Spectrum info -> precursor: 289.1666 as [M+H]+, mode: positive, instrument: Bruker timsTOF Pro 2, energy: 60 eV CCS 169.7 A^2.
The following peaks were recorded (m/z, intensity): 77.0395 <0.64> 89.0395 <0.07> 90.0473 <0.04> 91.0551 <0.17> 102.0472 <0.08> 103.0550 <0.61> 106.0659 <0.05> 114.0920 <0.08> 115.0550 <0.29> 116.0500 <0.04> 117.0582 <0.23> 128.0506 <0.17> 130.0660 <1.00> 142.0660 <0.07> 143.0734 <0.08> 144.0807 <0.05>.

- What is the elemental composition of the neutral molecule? C15H20N4O2
- Any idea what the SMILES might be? CC1COCCN1Cc1cn(-c2ccccc2CO)nn1
- Best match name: [2-(4-{[(3R)-3-methylmorpholin-4-yl]methyl}-1H-1,2,3-triazol-1-yl)phenyl]methanol
